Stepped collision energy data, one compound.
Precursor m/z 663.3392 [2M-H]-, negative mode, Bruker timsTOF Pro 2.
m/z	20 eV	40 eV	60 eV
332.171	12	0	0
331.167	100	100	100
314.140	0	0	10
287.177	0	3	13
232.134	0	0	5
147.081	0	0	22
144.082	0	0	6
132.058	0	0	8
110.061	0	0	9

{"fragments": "331.167 C18H23N2O4-; 314.140 C18H20NO4-; 287.177 C17H23N2O2-; 147.081 C10H11O-", "formula": "C18H24N2O4", "smiles": "COc1cccc2c1CCN(C(=O)C1CCC(C(=O)O)NC1)CC2"}
